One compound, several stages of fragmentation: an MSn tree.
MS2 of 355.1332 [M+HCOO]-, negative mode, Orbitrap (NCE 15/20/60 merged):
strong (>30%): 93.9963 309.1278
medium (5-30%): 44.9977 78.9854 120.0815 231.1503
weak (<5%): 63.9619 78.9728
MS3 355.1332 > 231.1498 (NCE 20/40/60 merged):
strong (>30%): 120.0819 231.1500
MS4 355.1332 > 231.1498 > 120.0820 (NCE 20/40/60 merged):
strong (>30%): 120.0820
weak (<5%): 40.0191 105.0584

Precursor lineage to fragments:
C16H23N2O5S- -(C2H4O4S)-> C14H19N2O- -(C6H9NO)-> C8H10N-
FORMULA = C15H22N2O3S
SMILES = Cc1cc(C)cc(NC(=O)C2CCN(S(C)(=O)=O)CC2)c1
